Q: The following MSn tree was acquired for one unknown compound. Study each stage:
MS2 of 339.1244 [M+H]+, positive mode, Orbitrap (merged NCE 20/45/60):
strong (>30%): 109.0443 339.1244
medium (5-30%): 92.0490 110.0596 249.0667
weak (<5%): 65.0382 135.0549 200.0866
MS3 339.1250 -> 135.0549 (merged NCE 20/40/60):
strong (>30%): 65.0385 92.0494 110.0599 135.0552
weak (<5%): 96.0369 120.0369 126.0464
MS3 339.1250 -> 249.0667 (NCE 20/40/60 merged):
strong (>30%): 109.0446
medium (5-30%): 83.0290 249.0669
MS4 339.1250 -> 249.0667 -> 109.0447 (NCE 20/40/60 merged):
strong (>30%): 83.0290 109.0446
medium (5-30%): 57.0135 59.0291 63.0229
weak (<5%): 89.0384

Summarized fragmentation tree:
C18H16FN4O2+ -(C11H9FN2O)-> C7H7N2O+
Formula	C18H15FN4O2
Smiles	n1c(C(=O)Nc2cccc(C)n2)ccc(=O)n1Cc1cccc(F)c1
